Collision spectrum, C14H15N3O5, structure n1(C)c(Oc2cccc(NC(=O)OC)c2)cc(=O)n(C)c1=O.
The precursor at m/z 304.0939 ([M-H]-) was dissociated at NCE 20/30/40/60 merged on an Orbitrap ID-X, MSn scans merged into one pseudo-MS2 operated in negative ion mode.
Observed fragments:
(155.0460 100) <C6H7N2O3->
(272.0673 76) <C13H10N3O4->
(54.0348 34)
(215.0460 34) <C11H7N2O3->
(87.0563 22)
(98.0246 13)
(200.0225 7)
(41.9983 7) <CNO->
(304.0929 5) <C14H14N3O5->
(172.0277 5)
(160.0402 4)
(134.0246 4) <C7H4NO2->
(187.0510 4) <C10H7N2O2->
(158.0245 4)
(257.0439 4)
(41.0031 4) <C2HO->
